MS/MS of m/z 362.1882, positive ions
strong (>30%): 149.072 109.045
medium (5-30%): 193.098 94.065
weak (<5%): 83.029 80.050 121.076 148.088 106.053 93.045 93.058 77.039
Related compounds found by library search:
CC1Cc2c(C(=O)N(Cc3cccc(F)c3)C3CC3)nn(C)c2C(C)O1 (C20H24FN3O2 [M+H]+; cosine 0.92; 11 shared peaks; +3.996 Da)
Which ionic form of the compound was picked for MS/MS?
[M+H]+
Formulas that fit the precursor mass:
C19H24FN3O3 (+2.1 ppm), C13H29ClFN3O5 (+8.2 ppm), C10H28ClN7O5 (-8.6 ppm); 58 CHNOPSFCl formulas within 10 ppm
What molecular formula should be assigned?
C19H24FN3O3
Determine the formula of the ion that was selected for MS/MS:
C19H25FN3O3+
Key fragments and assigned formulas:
109.045 C7H6F+
Identify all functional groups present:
amide, alcohol, benzene ring, pyrazole, aryl fluoride
Can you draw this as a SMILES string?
CC1Cc2c(C(=O)N(CCO)Cc3cccc(F)c3)nn(C)c2C(C)O1
Instrument:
Bruker timsTOF Pro 2
CE:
60 eV
Collision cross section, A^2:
188.3
